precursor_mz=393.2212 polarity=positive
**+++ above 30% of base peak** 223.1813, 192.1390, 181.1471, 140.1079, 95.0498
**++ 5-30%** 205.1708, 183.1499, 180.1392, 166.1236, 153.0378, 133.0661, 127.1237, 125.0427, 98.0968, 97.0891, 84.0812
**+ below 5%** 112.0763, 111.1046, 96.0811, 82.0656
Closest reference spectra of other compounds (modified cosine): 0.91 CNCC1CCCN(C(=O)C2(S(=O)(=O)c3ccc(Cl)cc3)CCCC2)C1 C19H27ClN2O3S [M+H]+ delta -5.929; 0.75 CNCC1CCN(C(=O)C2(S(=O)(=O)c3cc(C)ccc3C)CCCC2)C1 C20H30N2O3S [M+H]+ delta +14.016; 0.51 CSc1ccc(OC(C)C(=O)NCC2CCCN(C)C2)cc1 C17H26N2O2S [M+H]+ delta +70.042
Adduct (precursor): [M+H]+
Which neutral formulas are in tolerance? C19H26F2N6O (+0.8 ppm), C21H32N2O3S (+1.4 ppm), C13H28N8O6 (+1.9 ppm), C21H35ClF2S (+5.9 ppm); 62 CHNOPSFCl formulas within 10 ppm
What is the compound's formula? C21H32N2O3S
Ion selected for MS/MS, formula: C21H33N2O3S+
Give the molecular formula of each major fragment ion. 223.1813 C13H23N2O+, 192.1390 C12H18NO+, 181.1471 C11H19NO+, 180.1392 C11H18NO+, 153.0378 C8H9OS+, 140.1079 C8H14NO+, 97.0891 C6H11N+, 95.0498 C6H7O+
SMILES: CNCC1CCCN(C(=O)C2(S(=O)(=O)c3cc(C)ccc3C)CCCC2)C1
Compound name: ({1-[1-(2,5-dimethylbenzenesulfonyl)cyclopentanecarbonyl]piperidin-3-yl}methyl)(methyl)amine
MS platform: Bruker timsTOF Pro 2
Energy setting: 40 eV
Collision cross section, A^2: 189.2
